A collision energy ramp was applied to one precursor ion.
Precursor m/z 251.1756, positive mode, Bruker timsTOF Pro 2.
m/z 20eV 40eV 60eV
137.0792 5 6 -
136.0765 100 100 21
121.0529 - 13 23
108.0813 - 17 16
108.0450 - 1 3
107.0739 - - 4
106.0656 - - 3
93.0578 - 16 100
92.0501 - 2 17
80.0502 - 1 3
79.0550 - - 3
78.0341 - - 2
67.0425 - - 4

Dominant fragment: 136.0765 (C8H10NO+) at low energy, 93.0578 (C6H7N+) at high energy.
1. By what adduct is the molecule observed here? [M+H]+
2. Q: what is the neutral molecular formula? C14H22N2O2
3. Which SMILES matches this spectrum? CCc1c(C(=O)NC2CCC2COC)ccn1C
